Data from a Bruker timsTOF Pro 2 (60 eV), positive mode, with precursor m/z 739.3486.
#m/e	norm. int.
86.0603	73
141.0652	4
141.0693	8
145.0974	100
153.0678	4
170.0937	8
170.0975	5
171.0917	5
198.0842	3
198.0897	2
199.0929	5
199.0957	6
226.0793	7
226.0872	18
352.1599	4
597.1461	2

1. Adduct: [2M+H]+
2. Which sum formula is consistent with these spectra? C20H23N3O4
3. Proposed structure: CNC(=O)C1COCCN1C(=O)CNC(=O)Cc1cccc2ccccc12
4. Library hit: N-methyl-4-{2-[2-(naphthalen-1-yl)acetamido]acetyl}morpholine-3-carboxamide
